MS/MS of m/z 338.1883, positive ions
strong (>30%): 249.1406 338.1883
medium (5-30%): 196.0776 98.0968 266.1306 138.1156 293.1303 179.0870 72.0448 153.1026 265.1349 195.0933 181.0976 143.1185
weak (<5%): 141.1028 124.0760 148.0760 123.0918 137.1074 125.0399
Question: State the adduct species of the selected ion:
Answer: [M+H]+
Question: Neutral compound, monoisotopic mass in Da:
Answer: 337.1802
Question: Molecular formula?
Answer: C17H24FN3O3
Question: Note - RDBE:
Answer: 7
Question: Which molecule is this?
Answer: 4-[2-(2-fluorophenoxy)acetyl]-N,N,3,3-tetramethylpiperazine-1-carboxamide
Question: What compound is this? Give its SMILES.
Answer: CN(C)C(=O)N1CCN(C(=O)COc2ccccc2F)C(C)(C)C1
Question: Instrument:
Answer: Bruker timsTOF Pro 2
Question: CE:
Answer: 20 eV
Question: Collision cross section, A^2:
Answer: 175.9
